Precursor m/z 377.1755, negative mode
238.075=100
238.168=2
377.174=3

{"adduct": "[M-H]-", "formula": "C19H27ClN4O2", "fragments": "238.075 C11H13ClN3O-", "smiles": "CC1CCC(NC(=O)N2CCC(C(=O)Nc3ccc(Cl)cn3)CC2)CC1", "instrument": "Bruker timsTOF Pro 2", "collision_energy": "20 eV", "ccs": "201.5"}
